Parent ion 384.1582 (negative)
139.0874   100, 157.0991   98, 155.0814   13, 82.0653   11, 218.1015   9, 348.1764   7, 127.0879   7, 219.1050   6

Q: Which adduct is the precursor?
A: [M+Cl]-
Q: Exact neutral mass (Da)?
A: 349.1903
Q: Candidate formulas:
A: C19H27NO5 (-0.4 ppm), C12H27N7O3S (-2.3 ppm), C20H23N5O (-4.2 ppm), C15H28F5NS (+7.3 ppm), C18H28N3O2P (-8.9 ppm); 31 CHNOPSFCl formulas within 10 ppm
Q: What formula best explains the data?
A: C20H23N5O
Q: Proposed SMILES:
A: Cn1cncc1CCC(=O)Nc1ccnn1C1CCCc2ccccc21
Q: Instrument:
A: Bruker timsTOF Pro 2
Q: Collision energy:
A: 40 eV
Q: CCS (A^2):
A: 199.2
